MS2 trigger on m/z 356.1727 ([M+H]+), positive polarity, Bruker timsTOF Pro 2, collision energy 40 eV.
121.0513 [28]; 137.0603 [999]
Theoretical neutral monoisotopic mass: 355.1644. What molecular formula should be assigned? C18H21N5O3. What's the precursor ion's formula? C18H22N5O3+. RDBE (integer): 11. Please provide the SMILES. c1(C2CC(OC)CN2C(=O)c2cc(C)c(CC)o2)nnc2cnccn12.
